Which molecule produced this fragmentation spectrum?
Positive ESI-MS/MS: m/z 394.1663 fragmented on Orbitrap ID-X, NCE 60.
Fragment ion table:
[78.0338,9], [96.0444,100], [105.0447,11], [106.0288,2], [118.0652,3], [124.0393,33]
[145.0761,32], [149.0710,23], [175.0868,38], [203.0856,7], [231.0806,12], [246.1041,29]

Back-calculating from [M+H]+, 394.1663 - 1.0073 yields a neutral mass of 393.1590 Da.
50 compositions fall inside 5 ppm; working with C21H20FN5O2 (-2.7 ppm; RDBE 14).
Fragment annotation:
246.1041 C13H13FN3O+, loss of C8H8N2O
175.0868 C10H11N2O+, loss of C11H10FN3O
149.0710 C8H9N2O+, loss of C13H12FN3O
145.0761 C9H9N2+, loss of C12H12FN3O2
105.0447 C6H5N2+, loss of C15H16FN3O2
96.0444 C5H6NO+, loss of C16H15FN4O
78.0338 C5H4N+, loss of C16H17FN4O2
Bond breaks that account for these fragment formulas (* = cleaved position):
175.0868 *CCN(CC*)C(=O)c1ccccn1
78.0338 *c1ccccn1
Hence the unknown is COc1ccc(-c2ncnc(N3CCN(C(=O)c4ccccn4)CC3)c2F)cc1, corresponding to C21H20FN5O2.
